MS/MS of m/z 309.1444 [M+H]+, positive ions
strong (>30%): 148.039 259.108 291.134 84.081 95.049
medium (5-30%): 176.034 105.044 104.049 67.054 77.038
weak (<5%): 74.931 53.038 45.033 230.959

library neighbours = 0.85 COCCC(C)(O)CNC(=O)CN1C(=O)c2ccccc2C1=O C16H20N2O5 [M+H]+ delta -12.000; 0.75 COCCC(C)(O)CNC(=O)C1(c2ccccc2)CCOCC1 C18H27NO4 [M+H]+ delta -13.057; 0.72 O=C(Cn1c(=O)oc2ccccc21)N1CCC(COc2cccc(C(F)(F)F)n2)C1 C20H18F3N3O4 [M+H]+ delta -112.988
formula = C15H20N2O5
smiles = COCCC(C)(O)CNC(=O)Cn1c(=O)oc2ccccc21
instrument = Orbitrap ID-X
collision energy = merged NCE 15/20/60
